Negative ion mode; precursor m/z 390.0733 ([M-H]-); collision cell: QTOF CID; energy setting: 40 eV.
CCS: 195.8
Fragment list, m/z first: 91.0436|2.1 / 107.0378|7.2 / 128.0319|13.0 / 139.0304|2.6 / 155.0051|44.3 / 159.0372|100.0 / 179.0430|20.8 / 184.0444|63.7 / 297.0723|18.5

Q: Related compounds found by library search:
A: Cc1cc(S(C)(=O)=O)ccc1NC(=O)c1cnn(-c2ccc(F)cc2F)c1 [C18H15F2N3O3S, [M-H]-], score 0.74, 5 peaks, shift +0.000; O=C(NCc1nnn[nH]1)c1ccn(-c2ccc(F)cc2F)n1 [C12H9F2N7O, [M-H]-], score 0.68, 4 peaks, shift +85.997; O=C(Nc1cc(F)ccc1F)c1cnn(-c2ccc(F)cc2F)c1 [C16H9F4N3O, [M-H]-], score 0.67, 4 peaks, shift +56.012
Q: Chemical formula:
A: C18H15F2N3O3S
Q: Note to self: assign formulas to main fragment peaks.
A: 179.0430 C9H5F2N2-
Q: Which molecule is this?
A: 1-(2,4-difluorophenyl)-N-[4-(ethanesulfonyl)phenyl]-1H-pyrazole-4-carboxamide
Q: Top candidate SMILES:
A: CCS(=O)(=O)c1ccc(NC(=O)c2cnn(-c3ccc(F)cc3F)c2)cc1
